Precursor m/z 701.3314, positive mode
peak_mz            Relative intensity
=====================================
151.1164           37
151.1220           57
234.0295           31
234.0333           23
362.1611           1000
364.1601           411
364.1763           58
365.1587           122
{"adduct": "[2M+Na]+", "formula": "C17H26ClN3O2", "fragments": "151.1220 C9H15N2+", "groups": "tertiary amine, urea, benzene ring, pyrrolidine, aryl chloride", "smiles": "CC(CNC(=O)N1CCC(CN(C)C)C1)Oc1ccc(Cl)cc1", "instrument": "Bruker timsTOF Pro 2", "collision_energy": "40 eV", "ccs": "263.7"}
